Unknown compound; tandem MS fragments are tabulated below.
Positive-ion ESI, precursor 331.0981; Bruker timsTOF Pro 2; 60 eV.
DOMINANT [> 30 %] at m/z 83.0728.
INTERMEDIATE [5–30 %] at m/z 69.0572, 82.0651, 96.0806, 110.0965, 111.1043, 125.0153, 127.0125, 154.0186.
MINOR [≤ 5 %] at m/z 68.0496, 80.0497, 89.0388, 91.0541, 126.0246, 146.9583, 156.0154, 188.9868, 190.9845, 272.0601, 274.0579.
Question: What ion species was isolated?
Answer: [M+H]+
Question: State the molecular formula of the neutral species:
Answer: C15H20Cl2N2O2
Question: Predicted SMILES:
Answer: CNC(=O)C1CCCCN1CCOc1cc(Cl)cc(Cl)c1
